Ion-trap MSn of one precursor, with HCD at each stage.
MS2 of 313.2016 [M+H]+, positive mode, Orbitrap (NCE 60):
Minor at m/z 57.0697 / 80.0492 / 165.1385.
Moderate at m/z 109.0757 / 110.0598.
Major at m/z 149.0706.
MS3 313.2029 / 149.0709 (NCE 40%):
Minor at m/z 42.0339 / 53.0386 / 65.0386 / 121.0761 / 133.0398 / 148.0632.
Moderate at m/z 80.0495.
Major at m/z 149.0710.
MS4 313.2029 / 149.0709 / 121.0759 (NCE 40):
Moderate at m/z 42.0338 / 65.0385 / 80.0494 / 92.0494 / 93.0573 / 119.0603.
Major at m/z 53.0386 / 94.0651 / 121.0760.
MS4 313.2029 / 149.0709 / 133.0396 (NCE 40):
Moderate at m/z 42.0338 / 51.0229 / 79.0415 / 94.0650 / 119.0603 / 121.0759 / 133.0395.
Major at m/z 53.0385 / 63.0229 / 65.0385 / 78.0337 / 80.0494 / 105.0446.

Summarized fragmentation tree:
C18H25N4O+, minus C10H16N2 gives C8H9N2O+, minus CO gives C7H9N2+
C18H25N4O+, minus C10H16N2 gives C8H9N2O+, minus CH4 gives C7H5N2O+
{"formula": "C18H24N4O", "smiles": "Cc1cc(NC(=O)N(Cc2ccccn2)CC(C)C)cc(C)n1"}
